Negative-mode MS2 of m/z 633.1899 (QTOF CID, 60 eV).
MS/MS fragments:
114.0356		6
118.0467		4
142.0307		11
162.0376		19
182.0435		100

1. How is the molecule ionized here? [2M-H]-
2. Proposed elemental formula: C13H14F3N3O3
3. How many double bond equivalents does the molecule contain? 7
4. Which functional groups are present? carboxylic acid, urea, pyridine, pyrrolidine, trifluoromethyl
5. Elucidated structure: Cc1cnccc1NC(=O)N1CC(C(=O)O)C(C(F)(F)F)C1
6. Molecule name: (3S,4S)-1-[(3-methylpyridin-4-yl)carbamoyl]-4-(trifluoromethyl)pyrrolidine-3-carboxylic acid
